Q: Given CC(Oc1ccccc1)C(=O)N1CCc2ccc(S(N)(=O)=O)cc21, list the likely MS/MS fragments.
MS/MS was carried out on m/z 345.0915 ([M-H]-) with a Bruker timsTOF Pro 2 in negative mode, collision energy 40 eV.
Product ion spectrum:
strong (>30%): 195.0238 196.0310 197.0396
medium (5-30%): 79.9817 93.0354 133.0779 169.0199 181.0205
